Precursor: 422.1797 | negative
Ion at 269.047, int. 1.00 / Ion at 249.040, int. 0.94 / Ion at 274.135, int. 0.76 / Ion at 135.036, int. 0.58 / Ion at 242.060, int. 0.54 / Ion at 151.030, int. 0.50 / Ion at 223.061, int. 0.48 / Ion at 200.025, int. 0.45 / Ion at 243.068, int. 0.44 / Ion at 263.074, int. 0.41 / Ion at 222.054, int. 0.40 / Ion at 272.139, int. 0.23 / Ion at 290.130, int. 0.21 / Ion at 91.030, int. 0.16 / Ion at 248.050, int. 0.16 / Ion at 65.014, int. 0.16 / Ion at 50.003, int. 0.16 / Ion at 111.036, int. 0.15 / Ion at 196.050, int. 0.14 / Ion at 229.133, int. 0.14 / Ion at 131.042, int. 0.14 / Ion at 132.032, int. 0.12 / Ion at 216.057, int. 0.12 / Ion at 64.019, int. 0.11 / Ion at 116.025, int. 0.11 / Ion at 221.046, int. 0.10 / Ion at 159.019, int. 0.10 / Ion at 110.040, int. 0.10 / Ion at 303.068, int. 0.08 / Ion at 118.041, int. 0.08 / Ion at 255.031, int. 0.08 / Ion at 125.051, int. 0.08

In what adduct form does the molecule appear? [M-H]-. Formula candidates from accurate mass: C16H33Cl2F2N3O3 (+0.6 ppm), C20H36Cl2NO2P (+2.1 ppm), C20H24F3N5O2 (-2.9 ppm); 55 CHNOPSFCl formulas within 5 ppm. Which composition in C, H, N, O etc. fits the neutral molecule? C20H24F3N5O2. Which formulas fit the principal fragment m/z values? 272.139 C15H18N3O2-, 135.036 C7H4FN2-, 91.030 C5H3N2-, 65.014 C3HN2-, 50.003 C3N-. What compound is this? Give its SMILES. CC1CCCCN1CC(=O)Nc1ccc(F)c(NC(=O)c2cnn(C)c2C(F)F)c1. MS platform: Orbitrap ID-X. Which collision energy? NCE 60.
